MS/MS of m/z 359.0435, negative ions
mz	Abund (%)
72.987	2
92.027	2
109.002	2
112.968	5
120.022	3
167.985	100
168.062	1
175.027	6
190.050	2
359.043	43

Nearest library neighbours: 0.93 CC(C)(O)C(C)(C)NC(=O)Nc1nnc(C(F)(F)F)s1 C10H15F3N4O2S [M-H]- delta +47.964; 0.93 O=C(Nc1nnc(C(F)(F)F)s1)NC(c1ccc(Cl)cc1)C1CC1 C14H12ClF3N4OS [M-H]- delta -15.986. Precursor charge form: [M-H]-. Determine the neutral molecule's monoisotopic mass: 360.0504. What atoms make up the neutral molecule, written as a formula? C13H11F3N4O3S. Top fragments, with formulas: 167.985 C3HF3N3S-. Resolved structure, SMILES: COc1ccc(C(=O)NCC(=O)Nc2nnc(C(F)(F)F)s2)cc1. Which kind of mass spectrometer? Bruker timsTOF Pro 2. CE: stepped 20/40/60 eV. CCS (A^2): 180.9.
